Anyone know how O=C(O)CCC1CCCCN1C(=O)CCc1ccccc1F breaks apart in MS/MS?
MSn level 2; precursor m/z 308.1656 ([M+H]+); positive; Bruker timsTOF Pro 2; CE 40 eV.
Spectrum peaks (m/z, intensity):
strong (>30%): 140.1077 [C8H14NO+]
medium (5-30%): 123.0612 [C8H8F+] 158.1189 [C8H16NO2+] 103.0549 109.0455 [C7H6F+]
weak (<5%): 122.0969 [C8H12N+]
